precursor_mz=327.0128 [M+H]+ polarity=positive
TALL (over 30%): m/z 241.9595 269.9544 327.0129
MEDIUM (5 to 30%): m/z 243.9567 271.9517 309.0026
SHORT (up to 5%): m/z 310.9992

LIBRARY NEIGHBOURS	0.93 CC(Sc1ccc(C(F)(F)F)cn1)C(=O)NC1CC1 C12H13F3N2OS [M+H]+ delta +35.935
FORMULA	C14H12Cl2N2OS
FRAGMENTS	309.0026 C14H11Cl2N2S+, 269.9544 C11H6Cl2NOS+, 241.9595 C10H6Cl2NS+
NEUTRAL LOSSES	H2O (water) to 309.0026
GROUPS	amide, benzene ring, thiazole, aryl chloride
SMILES	Clc1cc(Cl)ccc1-c1nc(CC(=O)NC2CC2)cs1
INSTRUMENT	Bruker timsTOF Pro 2
COLLISION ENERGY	20 eV
CCS	172.2
